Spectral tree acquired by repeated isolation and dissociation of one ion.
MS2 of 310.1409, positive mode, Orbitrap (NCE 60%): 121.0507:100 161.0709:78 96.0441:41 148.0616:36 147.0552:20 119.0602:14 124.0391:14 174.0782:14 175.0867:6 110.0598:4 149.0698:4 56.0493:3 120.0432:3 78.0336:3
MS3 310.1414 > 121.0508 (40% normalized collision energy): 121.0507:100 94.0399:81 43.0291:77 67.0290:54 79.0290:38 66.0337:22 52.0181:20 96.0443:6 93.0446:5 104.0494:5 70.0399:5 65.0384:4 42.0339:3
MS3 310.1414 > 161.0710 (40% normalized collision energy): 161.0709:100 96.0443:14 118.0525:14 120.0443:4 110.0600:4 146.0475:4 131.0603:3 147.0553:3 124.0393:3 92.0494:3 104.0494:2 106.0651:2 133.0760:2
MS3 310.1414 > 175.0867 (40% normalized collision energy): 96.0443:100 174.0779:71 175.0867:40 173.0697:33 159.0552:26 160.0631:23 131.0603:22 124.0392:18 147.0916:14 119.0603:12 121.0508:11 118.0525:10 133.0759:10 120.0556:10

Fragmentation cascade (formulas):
C15H16N7O+ -(C10H11N3O)-> C5H5N4+
C15H16N7O+ -(C6H7N5)-> C9H9N2O+
C15H16N7O+ -(C5H5N5)-> C10H11N2O+
- Ionized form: [M+H]+
- Which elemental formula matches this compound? C15H15N7O
- Molecular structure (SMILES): CN(C(=O)c1ccccn1)C1CN(c2ccc3nncn3n2)C1
